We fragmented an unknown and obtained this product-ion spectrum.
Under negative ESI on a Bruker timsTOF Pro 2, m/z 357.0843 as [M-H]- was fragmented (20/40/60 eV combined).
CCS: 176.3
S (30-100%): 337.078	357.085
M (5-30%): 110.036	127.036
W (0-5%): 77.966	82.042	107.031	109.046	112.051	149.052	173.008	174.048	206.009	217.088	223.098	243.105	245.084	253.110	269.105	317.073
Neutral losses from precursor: FH (hydrogen fluoride) to 337.078. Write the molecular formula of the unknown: C14H16F2N4O3S. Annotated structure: Cc1n[nH]c(C2OCCC2NS(=O)(=O)c2ccc(C)c(F)c2F)n1. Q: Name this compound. 2,3-difluoro-4-methyl-N-[(2R,3S)-2-(3-methyl-1H-1,2,4-triazol-5-yl)oxolan-3-yl]benzene-1-sulfonamide.
